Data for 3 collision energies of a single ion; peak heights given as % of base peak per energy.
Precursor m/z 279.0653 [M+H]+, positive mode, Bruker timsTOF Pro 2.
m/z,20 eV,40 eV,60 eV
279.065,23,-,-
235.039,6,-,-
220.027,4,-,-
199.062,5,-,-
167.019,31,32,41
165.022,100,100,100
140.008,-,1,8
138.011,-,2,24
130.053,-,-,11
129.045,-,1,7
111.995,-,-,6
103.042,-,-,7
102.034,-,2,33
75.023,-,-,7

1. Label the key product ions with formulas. 165.022 C8H6ClN2+; 130.053 C8H6N2+; 102.034 C7H4N+
2. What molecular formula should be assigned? C12H11ClN4O2
3. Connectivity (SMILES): COCc1noc(Cc2c[nH]c3nccc(Cl)c23)n1
